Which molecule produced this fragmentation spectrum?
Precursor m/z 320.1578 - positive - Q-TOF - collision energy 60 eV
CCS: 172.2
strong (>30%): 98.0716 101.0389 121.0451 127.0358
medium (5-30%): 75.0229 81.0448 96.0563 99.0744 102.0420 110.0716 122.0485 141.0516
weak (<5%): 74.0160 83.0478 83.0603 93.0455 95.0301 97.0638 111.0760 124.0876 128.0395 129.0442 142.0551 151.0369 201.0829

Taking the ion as [M+H]+, the neutral mass is 320.1578 - 1.0073 = 319.1505 Da.
10 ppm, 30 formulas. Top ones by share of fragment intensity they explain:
C12H17N9O2 0.0 ppm, 84%
C17H19F2N3O +2.8 ppm, 96%
C10H16F3N9 +7.7 ppm, 93%
Best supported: C17H19F2N3O, mass error +2.8 ppm, RDBE 9.
Interpreting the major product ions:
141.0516 C8H7F2+, loss of C9H13N3O
127.0358 C7H5F2+, loss of C10H15N3O
121.0451 C8H6F+, loss of C9H14FN3O
110.0716 C5H8N3+, loss of C12H12F2O
101.0389 C8H5+, loss of C9H15F2N3O
98.0716 C4H8N3+, loss of C13H12F2O
81.0448 C4H5N2+, loss of C13H15F2NO
Note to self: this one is Cc1cnn(CC2CC2)c1NC(=O)CCc1cc(F)ccc1F, C17H19F2N3O.
